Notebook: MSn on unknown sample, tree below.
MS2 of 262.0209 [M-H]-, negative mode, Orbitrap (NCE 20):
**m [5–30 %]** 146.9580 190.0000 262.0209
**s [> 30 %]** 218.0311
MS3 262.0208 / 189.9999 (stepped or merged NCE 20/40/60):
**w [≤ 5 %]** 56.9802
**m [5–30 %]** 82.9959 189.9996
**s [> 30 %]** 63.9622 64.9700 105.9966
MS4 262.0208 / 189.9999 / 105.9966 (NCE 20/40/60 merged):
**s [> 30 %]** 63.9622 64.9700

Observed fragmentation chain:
C9H12NO4S2-, minus C3H4O2 gives C6H8NO2S2-, minus C4H4S gives C2H4NO2S-
{"formula": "C9H13NO4S2", "smiles": "CCN(CC)S(=O)(=O)c1csc(C(=O)O)c1"}
